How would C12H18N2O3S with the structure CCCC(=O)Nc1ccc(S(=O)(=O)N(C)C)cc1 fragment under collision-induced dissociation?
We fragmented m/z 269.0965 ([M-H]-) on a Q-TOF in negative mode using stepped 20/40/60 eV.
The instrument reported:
Major, >30%: 118.0301 161.0848 269.0970 | Moderate, 5-30%: 91.0430 134.0248 177.0799 225.0468 | Minor, <5%: 199.0550
Ion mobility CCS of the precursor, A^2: 164.6
